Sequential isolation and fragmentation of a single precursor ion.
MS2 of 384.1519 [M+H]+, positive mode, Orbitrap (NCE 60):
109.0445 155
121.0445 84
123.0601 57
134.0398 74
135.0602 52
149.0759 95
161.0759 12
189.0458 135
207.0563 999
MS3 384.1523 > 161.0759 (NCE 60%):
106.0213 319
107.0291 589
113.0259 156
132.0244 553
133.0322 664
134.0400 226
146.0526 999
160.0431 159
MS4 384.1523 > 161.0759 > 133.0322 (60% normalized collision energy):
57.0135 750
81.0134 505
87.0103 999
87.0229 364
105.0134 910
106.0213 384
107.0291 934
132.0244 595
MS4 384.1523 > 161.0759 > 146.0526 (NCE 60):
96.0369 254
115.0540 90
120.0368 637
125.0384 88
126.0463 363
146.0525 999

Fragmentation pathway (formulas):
C21H20F2N3O2+ -(C10H10FN3O2)-> C11H10F+ -(CH3)-> C10H7F+
FORMULA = C21H19F2N3O2
SMILES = C1CC(NC(=O)c2ccn(-c3ccccc3F)n2)(c2ccc(F)cc2)CCO1
